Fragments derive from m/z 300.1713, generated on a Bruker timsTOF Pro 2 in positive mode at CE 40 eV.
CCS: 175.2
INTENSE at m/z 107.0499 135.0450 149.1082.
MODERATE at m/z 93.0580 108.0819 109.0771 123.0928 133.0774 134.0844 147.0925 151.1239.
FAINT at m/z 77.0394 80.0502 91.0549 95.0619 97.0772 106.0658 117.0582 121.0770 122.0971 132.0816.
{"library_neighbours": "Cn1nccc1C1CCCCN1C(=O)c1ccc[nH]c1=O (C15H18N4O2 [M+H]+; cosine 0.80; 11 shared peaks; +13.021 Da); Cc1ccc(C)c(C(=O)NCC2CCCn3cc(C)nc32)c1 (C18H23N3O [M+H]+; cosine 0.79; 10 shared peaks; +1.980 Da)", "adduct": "[M+H]+", "candidate_formulas": "C17H21N3O2 (+2.2 ppm), C12H22ClN7 (+5.0 ppm), C11H23F2N3O4 (-5.5 ppm); 22 CHNOPSFCl formulas within 10 ppm", "formula": "C17H21N3O2", "fragments": "149.1082 C9H13N2+; 135.0450 C8H7O2+; 107.0499 C7H7O+", "smiles": "Cc1n[nH]c(C)c1C1CCCN1Cc1ccc(C(=O)O)cc1"}
